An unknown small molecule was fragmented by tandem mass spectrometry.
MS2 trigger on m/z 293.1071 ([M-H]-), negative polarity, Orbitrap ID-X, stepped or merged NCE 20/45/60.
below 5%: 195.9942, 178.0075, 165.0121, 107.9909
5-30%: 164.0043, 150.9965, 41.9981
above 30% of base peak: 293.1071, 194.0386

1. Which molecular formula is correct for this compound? C13H18N4O2S
2. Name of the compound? 2-amino-N-methyl-N-({4-oxo-3H,4H-thieno[3,2-d]pyrimidin-2-yl}methyl)pentanamide
3. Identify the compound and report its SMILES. CCCC(N)C(=O)N(C)Cc1nc(=O)c2sccc2[nH]1
